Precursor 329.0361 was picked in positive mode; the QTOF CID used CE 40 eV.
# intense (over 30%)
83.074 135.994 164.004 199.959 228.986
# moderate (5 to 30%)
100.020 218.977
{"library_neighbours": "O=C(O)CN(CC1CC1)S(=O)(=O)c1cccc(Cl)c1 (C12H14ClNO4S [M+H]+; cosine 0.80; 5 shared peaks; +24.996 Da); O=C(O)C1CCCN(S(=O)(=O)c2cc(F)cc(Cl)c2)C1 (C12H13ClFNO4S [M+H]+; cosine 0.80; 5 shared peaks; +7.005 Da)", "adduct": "[M+H]+", "neutral_mass": "328.0285", "formula": "C13H13ClN2O4S", "fragments": "135.994 C7H3ClN+; 100.020 C7H2N+; 83.074 C5H9N+", "groups": "carboxylic acid; nitrile; sulfonamide; benzene ring; aryl chloride", "smiles": "c1(S(=O)(=O)N(CC(=O)O)C2CCC2)ccc(Cl)cc1C#N"}
